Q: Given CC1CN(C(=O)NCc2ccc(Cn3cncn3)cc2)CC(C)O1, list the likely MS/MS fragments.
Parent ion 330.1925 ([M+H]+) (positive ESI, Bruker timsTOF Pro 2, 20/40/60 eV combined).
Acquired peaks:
-----
330.1924=2
261.1602=100
146.0604=9
142.0866=15
118.0654=3
116.1073=64
98.0965=38
91.0540=4
84.0444=12
-----
Collision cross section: 180.6
